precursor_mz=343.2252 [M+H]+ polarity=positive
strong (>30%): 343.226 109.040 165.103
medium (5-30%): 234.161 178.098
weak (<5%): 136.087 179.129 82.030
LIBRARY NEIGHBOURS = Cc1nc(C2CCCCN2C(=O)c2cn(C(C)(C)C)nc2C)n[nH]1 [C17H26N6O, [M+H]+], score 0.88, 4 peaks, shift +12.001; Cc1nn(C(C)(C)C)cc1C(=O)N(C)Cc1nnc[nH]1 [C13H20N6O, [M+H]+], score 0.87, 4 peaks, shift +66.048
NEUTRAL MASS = 342.2168
FORMULA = C18H26N6O
SMILES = Cc1nccc(N2CCN(C(=O)c3cnn(CC(C)C)c3C)CC2)n1
INSTRUMENT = Bruker timsTOF Pro 2
COLLISION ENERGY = 20/40/60 eV combined
CCS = 194.5
